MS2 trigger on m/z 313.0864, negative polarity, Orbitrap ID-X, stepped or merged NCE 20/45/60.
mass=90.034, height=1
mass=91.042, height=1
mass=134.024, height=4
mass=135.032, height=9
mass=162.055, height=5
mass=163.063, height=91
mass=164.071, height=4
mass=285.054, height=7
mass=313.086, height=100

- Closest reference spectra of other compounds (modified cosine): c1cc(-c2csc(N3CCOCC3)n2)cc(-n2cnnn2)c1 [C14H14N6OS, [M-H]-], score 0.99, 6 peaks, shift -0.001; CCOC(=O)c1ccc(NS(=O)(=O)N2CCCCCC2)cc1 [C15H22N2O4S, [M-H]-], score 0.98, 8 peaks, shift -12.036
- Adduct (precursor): [M-H]-
- What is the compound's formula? C13H18N2O5S
- Which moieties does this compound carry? ester; aniline nitrogen; sulfonamide; benzene ring; morpholine
- Please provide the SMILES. CCOC(=O)c1ccc(NS(=O)(=O)N2CCOCC2)cc1
